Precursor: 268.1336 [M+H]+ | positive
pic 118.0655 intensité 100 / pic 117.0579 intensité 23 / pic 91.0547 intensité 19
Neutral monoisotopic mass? 267.1259. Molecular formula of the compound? C17H17NO2. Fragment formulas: 118.0655 C8H8N+; 117.0579 C8H7N+; 91.0547 C7H7+. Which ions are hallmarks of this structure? 91.0547 = benzyl/tropylium. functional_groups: ester; benzene ring; pyridine. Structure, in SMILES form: CCc1ccc(C(=O)OC2CCc3cccnc32)cc1. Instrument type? Bruker timsTOF Pro 2. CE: 20/40/60 eV combined. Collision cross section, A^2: 165.3.
